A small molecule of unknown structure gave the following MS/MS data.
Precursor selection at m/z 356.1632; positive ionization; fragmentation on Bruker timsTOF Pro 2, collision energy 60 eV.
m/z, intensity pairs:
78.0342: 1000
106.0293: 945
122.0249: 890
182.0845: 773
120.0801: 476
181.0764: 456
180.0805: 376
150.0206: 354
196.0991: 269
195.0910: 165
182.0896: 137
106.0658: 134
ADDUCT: [M+H]+
FORMULA: C19H21N3O4
GROUPS: carboxylic acid, amide, tertiary amine, benzene ring, pyridine, morpholine
SMILES: C(c1ccc(C)c(NC(=O)c2ccc(C(=O)O)nc2)c1)N1CCOCC1
